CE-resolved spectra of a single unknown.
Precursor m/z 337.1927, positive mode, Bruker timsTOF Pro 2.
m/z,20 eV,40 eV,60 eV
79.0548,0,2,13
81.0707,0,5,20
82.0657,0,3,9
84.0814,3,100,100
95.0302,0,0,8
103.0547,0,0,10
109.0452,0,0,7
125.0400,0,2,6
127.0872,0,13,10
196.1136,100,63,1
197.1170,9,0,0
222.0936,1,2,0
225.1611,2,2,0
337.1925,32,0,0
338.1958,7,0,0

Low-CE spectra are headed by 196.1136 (C11H15FNO+); high-CE spectra are headed by 84.0814 (C5H10N+).
1. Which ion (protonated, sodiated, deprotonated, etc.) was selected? [M+H]+
2. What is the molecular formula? C18H25FN2O3
3. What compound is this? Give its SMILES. O=C(NC1CCC(O)CC1)N1CCCC1COc1ccc(F)cc1
